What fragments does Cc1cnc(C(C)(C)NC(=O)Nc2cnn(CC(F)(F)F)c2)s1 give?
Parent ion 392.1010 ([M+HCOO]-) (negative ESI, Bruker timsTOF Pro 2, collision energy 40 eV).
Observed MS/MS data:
81.0337 15
94.0417 12
96.0245 4
97.0211 24
98.0069 3
104.0251 5
117.0262 23
124.0310 17
143.0062 5
144.0392 8
144.0486 3
163.0119 12
164.0435 100
170.0165 13
190.0226 4
274.0922 6
CCS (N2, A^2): 191.7
